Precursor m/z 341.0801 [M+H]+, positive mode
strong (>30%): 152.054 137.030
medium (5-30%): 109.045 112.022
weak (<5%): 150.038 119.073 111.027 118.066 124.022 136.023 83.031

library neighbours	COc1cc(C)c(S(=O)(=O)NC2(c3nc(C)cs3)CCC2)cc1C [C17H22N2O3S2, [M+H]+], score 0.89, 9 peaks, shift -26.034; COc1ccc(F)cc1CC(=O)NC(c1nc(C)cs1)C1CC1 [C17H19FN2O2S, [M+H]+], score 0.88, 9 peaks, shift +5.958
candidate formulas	C13H22FO3PS2 (-1.1 ppm), C15H9FN6O3 (+2.4 ppm), C15H17FN2O2S2 (+3.8 ppm), C8H17F4N4O2PS (-5.2 ppm), C8H18F2N2O8S (-7.0 ppm); 115 CHNOPSFCl formulas within 10 ppm
formula	C15H17FN2O2S2
fragments	109.045 C7H6F+
smiles	O=S(=O)(Cc1ccccc1F)NC1(c2nc(C)cs2)CCC1
instrument	Bruker timsTOF Pro 2
collision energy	40 eV
